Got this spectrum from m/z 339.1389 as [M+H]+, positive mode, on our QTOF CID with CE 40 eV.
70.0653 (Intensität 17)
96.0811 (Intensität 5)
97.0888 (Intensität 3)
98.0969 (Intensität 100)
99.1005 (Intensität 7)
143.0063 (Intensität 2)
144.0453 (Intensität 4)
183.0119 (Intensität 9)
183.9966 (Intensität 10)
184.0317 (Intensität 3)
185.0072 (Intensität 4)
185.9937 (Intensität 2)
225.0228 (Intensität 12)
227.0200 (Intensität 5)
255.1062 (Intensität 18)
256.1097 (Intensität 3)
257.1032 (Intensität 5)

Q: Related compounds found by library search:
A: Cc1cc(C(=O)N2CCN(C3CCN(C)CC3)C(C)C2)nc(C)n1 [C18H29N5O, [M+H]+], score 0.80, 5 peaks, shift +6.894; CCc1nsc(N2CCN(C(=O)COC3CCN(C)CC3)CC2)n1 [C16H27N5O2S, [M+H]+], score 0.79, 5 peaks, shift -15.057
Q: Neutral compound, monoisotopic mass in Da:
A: 338.1310
Q: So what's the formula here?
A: C16H20ClFN4O
Q: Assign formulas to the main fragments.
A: 255.1062 C13H17ClFN2+; 225.0228 C10H7ClFN2O+; 183.0119 C8H5ClFN2+; 98.0969 C6H12N+; 96.0811 C6H10N+; 70.0653 C4H8N+
Q: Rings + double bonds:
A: 8
Q: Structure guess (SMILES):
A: Cc1nc(C(NC2CCN(C)CC2)c2ccc(Cl)c(F)c2)no1
